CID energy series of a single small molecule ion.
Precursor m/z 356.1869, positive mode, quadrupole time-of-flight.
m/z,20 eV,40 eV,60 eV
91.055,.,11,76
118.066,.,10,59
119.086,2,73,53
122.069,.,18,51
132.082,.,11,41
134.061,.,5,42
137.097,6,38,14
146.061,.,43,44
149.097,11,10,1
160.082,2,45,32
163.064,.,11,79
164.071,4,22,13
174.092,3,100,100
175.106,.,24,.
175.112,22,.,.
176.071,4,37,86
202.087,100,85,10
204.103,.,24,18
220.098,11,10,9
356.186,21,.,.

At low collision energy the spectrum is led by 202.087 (C12H12NO2+); at high energy, 174.092 (C11H12NO+) takes over.
adduct	[M+H]+
fragments	220.098 C12H14NO3+, 204.103 C12H14NO2+, 202.087 C12H12NO2+, 176.071 C10H10NO2+, 175.112 C12H15O+, 174.092 C11H12NO+, 164.071 C9H10NO2+, 163.064 C9H9NO2+
formula	C21H25NO4
smiles	Cc1ccc(C)c(OCC(O)COc2ccc3c(c2)NC(=O)CC3)c1C
